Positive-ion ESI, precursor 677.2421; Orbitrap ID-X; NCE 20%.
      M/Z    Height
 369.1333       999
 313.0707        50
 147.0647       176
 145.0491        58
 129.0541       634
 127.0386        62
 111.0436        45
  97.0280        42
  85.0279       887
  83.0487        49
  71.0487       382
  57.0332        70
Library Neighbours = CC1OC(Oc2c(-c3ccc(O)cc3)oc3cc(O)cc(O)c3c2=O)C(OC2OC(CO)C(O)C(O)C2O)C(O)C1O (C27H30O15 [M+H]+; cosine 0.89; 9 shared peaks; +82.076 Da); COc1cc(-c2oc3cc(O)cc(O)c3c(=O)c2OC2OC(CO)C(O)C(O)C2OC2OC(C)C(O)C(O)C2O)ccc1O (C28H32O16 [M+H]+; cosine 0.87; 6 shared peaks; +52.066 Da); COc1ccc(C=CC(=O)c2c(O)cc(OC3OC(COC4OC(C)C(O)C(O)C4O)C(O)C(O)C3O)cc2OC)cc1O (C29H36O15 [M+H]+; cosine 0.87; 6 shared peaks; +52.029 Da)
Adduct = [M+H]+
Formula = C33H40O15
Fragments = 369.1333 C21H21O6+, 129.0541 C6H9O3+, 85.0279 C4H5O2+
Class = Flavonoid glycosides
Smiles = COc1ccc(-c2oc3c(CC=C(C)C)c(O)cc(O)c3c(=O)c2OC2OC(C)C(O)C(O)C2OC2OC(CO)C(O)C(O)C2O)cc1
Name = Sagittatoside A
Main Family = Berberidaceae
